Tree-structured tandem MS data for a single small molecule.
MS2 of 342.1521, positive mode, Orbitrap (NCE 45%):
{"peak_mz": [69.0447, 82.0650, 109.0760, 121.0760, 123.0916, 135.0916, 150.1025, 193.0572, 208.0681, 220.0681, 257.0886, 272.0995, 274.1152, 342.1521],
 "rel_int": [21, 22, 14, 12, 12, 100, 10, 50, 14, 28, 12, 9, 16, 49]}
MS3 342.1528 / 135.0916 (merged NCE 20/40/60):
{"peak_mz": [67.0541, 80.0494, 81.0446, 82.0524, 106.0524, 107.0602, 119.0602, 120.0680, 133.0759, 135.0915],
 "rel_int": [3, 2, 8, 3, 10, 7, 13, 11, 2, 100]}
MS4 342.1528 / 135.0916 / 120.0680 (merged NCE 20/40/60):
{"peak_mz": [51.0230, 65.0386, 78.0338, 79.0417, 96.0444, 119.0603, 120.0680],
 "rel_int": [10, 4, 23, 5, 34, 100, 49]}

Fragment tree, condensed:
C18H18F2N5+, minus C10H7F2N3 gives C8H11N2+, minus CH3 gives C7H8N2+
ADDUCT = [M+H]+
FORMULA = C18H17F2N5
SMILES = c1cnc(C2CCN(c3ccc(-c4c(F)cccc4F)nn3)CC2)[nH]1
